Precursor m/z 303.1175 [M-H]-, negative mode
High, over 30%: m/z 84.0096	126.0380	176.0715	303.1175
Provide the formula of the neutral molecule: C16H20N2O2S. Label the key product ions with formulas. 176.0715 C10H10NO2-; 126.0380 C6H8NS-; 84.0096 C3H2NO2-. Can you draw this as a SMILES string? CC(C)c1ncc(C(=O)NC(CO)Cc2ccccc2)s1. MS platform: Bruker timsTOF Pro 2. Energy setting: 20/40/60 eV combined. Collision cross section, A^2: 178.5.
